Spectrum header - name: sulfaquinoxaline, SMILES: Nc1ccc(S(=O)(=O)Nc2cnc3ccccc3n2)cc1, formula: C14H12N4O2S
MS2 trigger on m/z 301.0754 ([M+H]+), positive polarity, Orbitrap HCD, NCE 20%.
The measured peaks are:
"m/z","Relative intensity","assignment"
"301.0757","15","C14H13N4O2S+"
"156.0114","100","C6H6NO2S+"
"146.0713","9","C8H8N3+"
"108.0444","11",""
"92.0495","6","C6H6N+"
